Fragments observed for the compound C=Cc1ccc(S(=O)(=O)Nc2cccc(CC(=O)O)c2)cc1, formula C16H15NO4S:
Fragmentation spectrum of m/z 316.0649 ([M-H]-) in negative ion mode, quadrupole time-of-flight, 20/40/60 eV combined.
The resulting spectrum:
large (above 30% of base peak): 272.0762 [C15H14NO2S-]. medium (5-30%): 103.0554 [C8H7-]	167.0172 [C8H7O2S-]	208.1137. small (below 5%): 119.0498 [C8H7O-].
CCS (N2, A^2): 172.7
